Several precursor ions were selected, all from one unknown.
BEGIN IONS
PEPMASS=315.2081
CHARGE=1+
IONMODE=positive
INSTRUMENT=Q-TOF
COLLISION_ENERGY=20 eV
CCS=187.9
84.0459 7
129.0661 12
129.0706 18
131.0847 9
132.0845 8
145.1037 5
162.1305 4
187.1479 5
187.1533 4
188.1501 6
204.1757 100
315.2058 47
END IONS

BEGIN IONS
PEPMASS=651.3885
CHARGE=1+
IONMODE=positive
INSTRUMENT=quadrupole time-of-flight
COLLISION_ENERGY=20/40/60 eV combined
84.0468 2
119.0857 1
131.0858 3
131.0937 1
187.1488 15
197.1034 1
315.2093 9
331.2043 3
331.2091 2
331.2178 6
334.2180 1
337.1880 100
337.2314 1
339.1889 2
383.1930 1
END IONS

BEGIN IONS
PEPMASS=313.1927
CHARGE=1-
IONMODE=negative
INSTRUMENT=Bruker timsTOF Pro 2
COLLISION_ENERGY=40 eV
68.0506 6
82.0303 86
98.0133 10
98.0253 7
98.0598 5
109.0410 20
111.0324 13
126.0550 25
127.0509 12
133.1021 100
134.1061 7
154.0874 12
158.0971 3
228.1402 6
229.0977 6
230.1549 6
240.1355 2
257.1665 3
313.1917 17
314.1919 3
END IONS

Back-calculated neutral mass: 314.2008 from 315.2081 as [M+H]+, 314.1996 from 651.3885 as [2M+Na]+, 314.2000 from 313.1927 as [M-H]-.
FORMULA	C19H26N2O2
FRAGMENTS	from the [M-H]- precursor, 133.1021 C10H13-, 126.0550 C6H8NO2-, 111.0324 C5H5NO2-, 109.0410 C5H5N2O-, 82.0303 C4H4NO-
SMILES	CC(C)Cc1ccc(C(NC(=O)C2CCC(=O)N2)C2CC2)cc1
